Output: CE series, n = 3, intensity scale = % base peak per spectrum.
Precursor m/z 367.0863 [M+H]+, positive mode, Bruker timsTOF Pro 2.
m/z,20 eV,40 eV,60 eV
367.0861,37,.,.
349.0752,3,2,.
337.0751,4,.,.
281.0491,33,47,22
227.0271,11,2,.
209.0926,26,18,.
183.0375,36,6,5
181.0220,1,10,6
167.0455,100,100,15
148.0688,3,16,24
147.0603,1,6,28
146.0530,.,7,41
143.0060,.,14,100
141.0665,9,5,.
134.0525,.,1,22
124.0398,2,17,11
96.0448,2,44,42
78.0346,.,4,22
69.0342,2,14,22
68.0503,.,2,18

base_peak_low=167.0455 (C7H7N2O3+); base_peak_high=143.0060 (C7H5ClF+)
Q: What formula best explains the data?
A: C17H16ClFN2O4
Q: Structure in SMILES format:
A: N1(C(=O)C2CCOC2c2ccc(Cl)c(F)c2)CC2C(=O)NC(=O)C2C1
